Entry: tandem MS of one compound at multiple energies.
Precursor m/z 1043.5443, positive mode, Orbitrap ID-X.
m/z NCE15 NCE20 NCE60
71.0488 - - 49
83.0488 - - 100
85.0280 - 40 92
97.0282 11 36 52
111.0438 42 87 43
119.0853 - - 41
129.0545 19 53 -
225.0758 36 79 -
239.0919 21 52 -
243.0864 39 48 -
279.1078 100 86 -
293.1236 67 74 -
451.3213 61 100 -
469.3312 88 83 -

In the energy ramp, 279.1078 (C11H19O8+) starts as the base peak and 83.0488 (C5H7O+) ends as it.
Q: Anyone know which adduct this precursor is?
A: [M+H-H2O]+
Q: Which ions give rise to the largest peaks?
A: 469.3312 C30H45O4+, 451.3213 C30H43O3+, 293.1236 C12H21O8+, 279.1078 C11H19O8+, 243.0864 C11H15O6+, 129.0545 C6H9O3+, 111.0438 C6H7O2+, 97.0282 C5H5O2+
Q: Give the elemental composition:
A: C52H84O22
Q: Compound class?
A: Prenol lipids / Triterpenoids
Q: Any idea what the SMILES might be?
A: CC1OC(OC2C(O)COC(OC3C(C)OC(OC4C(OC(=O)C56CCC(C)(C)CC5C5=CCC7C8(C)CC(O)C(O)C(C)(CO)C8C(O)CC7(C)C5(C)CC6)OCC(O)C4O)C(O)C3O)C2O)C(O)C(O)C1O
